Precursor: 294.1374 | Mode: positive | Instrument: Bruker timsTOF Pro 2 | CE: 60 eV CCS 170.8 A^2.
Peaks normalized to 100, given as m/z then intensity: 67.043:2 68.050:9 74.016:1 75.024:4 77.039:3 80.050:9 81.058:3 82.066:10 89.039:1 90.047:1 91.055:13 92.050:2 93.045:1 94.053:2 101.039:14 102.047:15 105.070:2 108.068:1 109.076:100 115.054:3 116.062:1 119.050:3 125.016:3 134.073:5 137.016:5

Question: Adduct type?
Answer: [M+H]+
Question: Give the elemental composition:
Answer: C15H20ClN3O
Question: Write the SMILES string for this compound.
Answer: COCC(NCc1nn(C)cc1C)c1ccc(Cl)cc1
Question: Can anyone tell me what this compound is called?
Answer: [1-(4-chlorophenyl)-2-methoxyethyl][(1,4-dimethyl-1H-pyrazol-3-yl)methyl]amine
